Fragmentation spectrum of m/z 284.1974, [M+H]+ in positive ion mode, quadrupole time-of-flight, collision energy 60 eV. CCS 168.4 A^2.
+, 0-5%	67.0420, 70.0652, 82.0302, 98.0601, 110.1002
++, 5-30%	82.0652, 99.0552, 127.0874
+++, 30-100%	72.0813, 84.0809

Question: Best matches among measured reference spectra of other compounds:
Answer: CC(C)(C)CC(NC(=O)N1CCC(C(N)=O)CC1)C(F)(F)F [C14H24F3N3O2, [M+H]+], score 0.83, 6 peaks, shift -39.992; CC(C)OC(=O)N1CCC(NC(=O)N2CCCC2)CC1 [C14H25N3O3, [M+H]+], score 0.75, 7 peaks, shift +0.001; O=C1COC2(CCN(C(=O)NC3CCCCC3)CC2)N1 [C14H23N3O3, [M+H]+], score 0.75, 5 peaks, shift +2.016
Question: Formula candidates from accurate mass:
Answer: C14H25N3O3 (+1.9 ppm), C11H26FN3O4 (-2.2 ppm), C12H27F2N3S (+2.6 ppm), C12H22FN7 (-6.9 ppm), C14H25F4N (-7.7 ppm); 8 CHNOPSFCl formulas within 10 ppm
Question: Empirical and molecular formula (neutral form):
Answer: C14H25N3O3
Question: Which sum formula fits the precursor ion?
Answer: C14H26N3O3+
Question: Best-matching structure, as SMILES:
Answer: CC(C)OC(=O)N1CCC(NC(=O)N(C)C2CC2)CC1
Question: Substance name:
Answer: propan-2-yl 4-{[cyclopropyl(methyl)carbamoyl]amino}piperidine-1-carboxylate
